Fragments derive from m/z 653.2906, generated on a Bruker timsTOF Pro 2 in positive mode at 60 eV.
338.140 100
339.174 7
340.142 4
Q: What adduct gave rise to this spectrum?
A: [2M+Na]+
Q: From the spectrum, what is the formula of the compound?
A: C15H25NO4S
Q: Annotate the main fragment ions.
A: 338.140 C15H25NNaO4S+
